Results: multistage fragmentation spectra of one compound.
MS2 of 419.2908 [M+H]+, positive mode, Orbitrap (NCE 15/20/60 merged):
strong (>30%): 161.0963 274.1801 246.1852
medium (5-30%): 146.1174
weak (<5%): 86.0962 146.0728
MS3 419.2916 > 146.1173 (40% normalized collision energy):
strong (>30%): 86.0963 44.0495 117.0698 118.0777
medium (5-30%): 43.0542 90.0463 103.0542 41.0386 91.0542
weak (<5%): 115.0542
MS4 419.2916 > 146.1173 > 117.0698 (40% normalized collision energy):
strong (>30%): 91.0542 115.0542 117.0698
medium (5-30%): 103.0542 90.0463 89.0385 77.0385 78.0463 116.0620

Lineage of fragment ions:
C24H39N2O4+ -(C17H23NO2)-> C7H16NO2+
Formula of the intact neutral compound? C24H38N2O4. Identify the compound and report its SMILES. COC(=O)C(CC(C)C)NC(=O)C(CC(C)C)NC(=O)c1ccc(C(C)(C)C)cc1.
